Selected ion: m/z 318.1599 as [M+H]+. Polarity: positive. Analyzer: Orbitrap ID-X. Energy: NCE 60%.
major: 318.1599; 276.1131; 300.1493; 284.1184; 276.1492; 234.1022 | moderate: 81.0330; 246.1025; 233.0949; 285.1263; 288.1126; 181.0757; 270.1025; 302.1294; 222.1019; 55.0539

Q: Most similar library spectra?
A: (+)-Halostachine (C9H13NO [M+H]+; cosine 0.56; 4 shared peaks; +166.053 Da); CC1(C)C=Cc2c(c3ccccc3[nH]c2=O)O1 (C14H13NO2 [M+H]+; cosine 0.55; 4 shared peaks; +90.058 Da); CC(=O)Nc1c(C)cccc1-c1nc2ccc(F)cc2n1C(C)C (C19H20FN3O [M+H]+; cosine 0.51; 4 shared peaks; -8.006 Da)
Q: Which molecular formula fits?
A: C20H19N3O
Q: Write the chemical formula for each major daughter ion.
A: 300.1493 C20H18N3+, 284.1184 C19H14N3+, 276.1492 C18H18N3+, 276.1131 C17H14N3O+, 234.1022 C15H12N3+
Q: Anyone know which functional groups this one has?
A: ketone, benzene ring, pyridine, pyrazole
Q: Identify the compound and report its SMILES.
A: CC1(C)CC(=O)c2c(nn(-c3ccccc3)c2-c2cccnc2)C1
